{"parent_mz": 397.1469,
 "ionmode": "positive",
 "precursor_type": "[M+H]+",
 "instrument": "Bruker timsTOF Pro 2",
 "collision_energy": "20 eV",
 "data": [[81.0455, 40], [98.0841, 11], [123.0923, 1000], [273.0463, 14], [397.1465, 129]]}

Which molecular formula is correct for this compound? C18H25ClN4O2S
Assign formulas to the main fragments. 123.0923 C7H11N2+; 81.0455 C4H5N2+
Structure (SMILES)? N1(Cc2cnn(CCC)c2)CCCN(S(=O)(=O)c2ccccc2Cl)CC1
